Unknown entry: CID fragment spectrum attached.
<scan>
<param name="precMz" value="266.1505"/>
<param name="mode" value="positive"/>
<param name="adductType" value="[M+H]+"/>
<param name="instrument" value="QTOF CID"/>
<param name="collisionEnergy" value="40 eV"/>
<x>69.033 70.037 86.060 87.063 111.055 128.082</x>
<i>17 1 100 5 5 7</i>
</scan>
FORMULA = C13H19N3O3
GROUPS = amide, morpholine
SMILES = CC(C)c1nc(C2COCCN2C(=O)C2CC2)no1
